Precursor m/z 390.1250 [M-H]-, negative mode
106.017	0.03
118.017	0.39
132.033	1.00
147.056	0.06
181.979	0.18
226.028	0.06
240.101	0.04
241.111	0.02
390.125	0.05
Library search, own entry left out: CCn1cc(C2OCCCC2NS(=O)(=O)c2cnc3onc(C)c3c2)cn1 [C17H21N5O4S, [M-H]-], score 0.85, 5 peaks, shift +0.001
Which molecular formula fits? C17H21N5O4S
Note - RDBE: 10
Identify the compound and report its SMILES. CCc1noc2ncc(S(=O)(=O)NC3CCCOC3c3cnn(C)c3)cc12
Proposed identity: 3-ethyl-N-[(2R,3S)-2-(1-methyl-1H-pyrazol-4-yl)oxan-3-yl]-[1,2]oxazolo[5,4-b]pyridine-5-sulfonamide
Instrument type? Bruker timsTOF Pro 2
Energy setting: 40 eV
Collision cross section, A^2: 186.2
